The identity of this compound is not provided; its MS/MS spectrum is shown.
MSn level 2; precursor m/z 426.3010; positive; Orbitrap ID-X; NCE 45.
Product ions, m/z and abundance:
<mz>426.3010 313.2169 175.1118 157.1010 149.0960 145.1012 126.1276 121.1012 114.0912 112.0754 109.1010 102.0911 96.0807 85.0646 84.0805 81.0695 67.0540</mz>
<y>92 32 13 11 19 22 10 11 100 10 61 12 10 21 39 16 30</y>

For [M+H]+ the neutral molecule weighs 426.3010 - 1.0073 = 425.2937.
5 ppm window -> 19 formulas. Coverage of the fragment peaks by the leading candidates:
C20H39N7OS +0.1 ppm, 100%
C24H40FNO4 -1.0 ppm, 97%
C27H39NO3 +1.7 ppm, 100%
C22H40ClN5O +3.7 ppm, 97%
Parsimony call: C27H39NO3 (+1.7 ppm, RDBE 9) beats C20H39N7OS, which covers the fragments equally but needs more heteroatom kinds.
Key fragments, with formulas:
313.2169 C21H29O2+, loss of C6H11NO
149.0960 C10H13O+, loss of C17H27NO2
145.1012 C11H13+, loss of C16H27NO3
114.0912 C6H12NO+, loss of C21H28O2
109.1010 C8H13+, loss of C19H27NO3
85.0646 C5H9O+, loss of C22H31NO2
84.0805 C5H10N+, loss of C22H30O3; tetrahydropyridinium (piperidine type)
81.0695 C6H9+, loss of C21H31NO3
67.0540 C5H7+, loss of C22H33NO3
Fragments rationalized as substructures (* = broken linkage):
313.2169 *C(C)C1(*)CCC2C(=C1C)C(=O)C1C2CC=C2CC(O)CCC21C
114.0912 *OC1CC(C)CNC1*
The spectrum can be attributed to Jervine, C27H39NO3, CC1=C2C(=O)C3C(CC=C4CC(O)CCC43C)C2CCC12OC1CC(C)CNC1C2C.
